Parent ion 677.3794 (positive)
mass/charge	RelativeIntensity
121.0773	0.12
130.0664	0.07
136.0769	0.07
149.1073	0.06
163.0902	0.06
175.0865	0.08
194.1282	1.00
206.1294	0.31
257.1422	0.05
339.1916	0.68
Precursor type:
[2M+H]+
Molecular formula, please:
C18H22N6O
Exercise: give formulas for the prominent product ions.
206.1294 C11H16N3O+; 175.0865 C10H11N2O+; 149.1073 C9H13N2+; 130.0664 C9H8N+; 121.0773 C7H9N2+
Proposed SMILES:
Cc1nc(NCC2CCC(=O)N(C)C2c2cnn(C)c2)ccc1C#N
MS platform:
Bruker timsTOF Pro 2
Collision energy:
stepped 20/40/60 eV
CCS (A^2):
270.3
